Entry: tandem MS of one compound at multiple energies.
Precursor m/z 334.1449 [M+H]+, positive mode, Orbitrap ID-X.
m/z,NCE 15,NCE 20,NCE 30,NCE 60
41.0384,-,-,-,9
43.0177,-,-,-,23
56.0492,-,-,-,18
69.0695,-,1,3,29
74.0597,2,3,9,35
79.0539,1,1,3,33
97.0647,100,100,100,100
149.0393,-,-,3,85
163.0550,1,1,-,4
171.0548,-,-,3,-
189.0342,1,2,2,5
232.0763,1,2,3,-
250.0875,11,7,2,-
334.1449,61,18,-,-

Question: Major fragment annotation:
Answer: 250.0875 C13H13FNO3+, 149.0393 C9H6FO+, 97.0647 C6H9O+, 79.0539 C6H7+, 74.0597 C3H8NO+, 69.0695 C5H9+, 56.0492 C3H6N+, 43.0177 C2H3O+
Question: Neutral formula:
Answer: C18H20FNO4
Question: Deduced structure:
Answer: O=C(Cc1coc2cc(F)ccc12)N1CCOC2(CCCOC2)C1
